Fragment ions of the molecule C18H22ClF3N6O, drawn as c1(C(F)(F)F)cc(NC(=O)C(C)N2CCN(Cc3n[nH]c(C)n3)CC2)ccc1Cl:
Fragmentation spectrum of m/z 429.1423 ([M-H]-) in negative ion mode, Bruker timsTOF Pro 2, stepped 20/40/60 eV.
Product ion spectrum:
msms = [
    (194.000,11,"C7H4ClF3N-"),
    (248.010,7,"C10H6ClF3NO-"),
    (334.095,100,"C14H16ClF3N3O-"),
    (429.143,50,"C18H21ClF3N6O-")
]
